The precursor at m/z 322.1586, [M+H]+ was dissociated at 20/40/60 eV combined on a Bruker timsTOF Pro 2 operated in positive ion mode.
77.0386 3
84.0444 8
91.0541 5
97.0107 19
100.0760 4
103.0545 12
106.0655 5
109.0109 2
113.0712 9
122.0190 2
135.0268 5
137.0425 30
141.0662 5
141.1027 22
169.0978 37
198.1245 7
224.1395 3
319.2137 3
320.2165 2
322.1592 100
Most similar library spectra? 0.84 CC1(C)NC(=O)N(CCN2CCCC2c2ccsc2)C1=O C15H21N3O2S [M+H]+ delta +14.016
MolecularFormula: C16H23N3O2S
Main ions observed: 169.0978 C8H13N2O2+, 141.1027 C7H13N2O+, 137.0425 C8H9S+, 113.0712 C5H9N2O+, 97.0107 C5H5S+
Q: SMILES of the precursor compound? CC1(C)NC(=O)N(CCCN2CCCC2c2ccsc2)C1=O
